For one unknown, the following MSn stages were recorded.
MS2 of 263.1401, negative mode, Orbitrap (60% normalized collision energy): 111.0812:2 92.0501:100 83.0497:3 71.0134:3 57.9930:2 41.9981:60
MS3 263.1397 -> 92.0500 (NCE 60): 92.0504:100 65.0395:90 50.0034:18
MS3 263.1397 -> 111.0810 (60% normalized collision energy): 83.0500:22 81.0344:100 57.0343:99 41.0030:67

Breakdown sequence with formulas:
C14H19N2O3- -(C8H13NO3)-> C6H6N-
C14H19N2O3- -(C7H8N2O2)-> C7H11O-
Q: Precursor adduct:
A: [M-H]-
Q: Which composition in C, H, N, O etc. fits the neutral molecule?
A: C14H20N2O3
Q: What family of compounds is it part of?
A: Benzenoids > Benzene and substituted derivatives
Q: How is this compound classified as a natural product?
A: Amino acids and Peptides; Small peptides; Dipeptides
Q: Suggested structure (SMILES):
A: O=C(CCCCCCC(=O)Nc1ccccc1)NO
Q: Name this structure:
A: Vorinostat
